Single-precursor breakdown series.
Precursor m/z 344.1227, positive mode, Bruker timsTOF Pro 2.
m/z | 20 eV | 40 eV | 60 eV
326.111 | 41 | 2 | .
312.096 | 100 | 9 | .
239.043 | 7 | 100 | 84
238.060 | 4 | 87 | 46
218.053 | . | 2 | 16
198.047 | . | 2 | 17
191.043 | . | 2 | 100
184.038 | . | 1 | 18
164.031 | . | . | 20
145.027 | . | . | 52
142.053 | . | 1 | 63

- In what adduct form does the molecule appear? [M+H]+
- Assign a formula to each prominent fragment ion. 326.111 C15H15F3N3O2+; 312.096 C14H13F3N3O2+; 239.043 C11H6F3N2O+; 238.060 C11H7F3N3+; 218.053 C11H6F2N3+; 145.027 C7H4F3+; 142.053 C9H6N2+
- Formula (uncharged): C15H16F3N3O3
- Deduced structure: FC(F)(F)c1cccc(-n2ccc(C(=O)NC(CO)COC)n2)c1
- What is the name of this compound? N-(1-hydroxy-3-methoxypropan-2-yl)-1-[3-(trifluoromethyl)phenyl]-1H-pyrazole-3-carboxamide
